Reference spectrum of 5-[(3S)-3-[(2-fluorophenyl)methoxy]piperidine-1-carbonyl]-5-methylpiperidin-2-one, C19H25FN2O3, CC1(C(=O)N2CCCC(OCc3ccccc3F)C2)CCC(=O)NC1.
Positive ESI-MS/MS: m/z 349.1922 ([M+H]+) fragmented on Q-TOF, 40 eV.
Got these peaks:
mz,intensity
220.1137,4
112.0761,10
109.0452,100
84.0806,15
83.0287,3
